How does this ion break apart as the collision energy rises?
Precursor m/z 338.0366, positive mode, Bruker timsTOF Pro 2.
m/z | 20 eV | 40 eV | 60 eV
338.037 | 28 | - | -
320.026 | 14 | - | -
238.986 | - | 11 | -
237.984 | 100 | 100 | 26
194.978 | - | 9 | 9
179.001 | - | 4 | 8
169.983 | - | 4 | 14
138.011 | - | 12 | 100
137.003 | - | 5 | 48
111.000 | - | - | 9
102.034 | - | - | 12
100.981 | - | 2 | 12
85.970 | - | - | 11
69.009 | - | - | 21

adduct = [M+H]+
formula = C14H12ClN3O3S
smiles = O=C(O)C1(C(=O)Nc2nnc(-c3ccccc3Cl)s2)CCC1
